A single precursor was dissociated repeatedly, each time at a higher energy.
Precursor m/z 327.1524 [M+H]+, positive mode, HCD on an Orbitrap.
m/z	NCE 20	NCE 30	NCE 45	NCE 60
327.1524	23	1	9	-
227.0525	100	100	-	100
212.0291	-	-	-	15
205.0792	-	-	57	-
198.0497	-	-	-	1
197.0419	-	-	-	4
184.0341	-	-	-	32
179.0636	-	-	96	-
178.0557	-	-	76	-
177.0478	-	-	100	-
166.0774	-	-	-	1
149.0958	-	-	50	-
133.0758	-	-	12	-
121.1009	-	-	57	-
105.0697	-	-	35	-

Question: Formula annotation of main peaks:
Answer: 227.0525 C14H11OS+, 212.0291 C13H8OS+, 205.0792 C11H13N2S+, 184.0341 C12H8S+, 179.0636 C9H11N2S+, 178.0557 C9H10N2S+, 177.0478 C9H9N2S+
Question: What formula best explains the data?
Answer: C19H22N2OS
Question: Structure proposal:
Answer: S(c1ccc(C)cc1)c1ccccc1C(=O)N1CCN(C)CC1
